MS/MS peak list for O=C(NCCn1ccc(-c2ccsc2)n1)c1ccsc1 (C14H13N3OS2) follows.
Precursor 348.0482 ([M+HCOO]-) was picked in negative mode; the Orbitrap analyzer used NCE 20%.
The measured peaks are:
#Peak m/z, Intensity, ion
44.9979, 1000, 
149.0180, 156, C7H5N2S-
302.0437, 312, C14H12N3OS2-
